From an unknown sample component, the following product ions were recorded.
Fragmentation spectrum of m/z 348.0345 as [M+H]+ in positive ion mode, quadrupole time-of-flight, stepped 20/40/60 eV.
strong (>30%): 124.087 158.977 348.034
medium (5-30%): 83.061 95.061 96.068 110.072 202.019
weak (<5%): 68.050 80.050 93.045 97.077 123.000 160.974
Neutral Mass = 347.0262
Fragments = 158.977 C7H5Cl2+; 124.087 C6H10N3+; 110.072 C5H8N3+; 97.077 C5H9N2+; 96.068 C5H8N2+; 95.061 C5H7N2+; 83.061 C4H7N2+
Formula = C13H15Cl2N3O2S
Groups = sulfonamide; benzene ring; pyrazole; aryl chloride
Smiles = CN(Cc1cnn(C)c1)S(=O)(=O)Cc1c(Cl)cccc1Cl
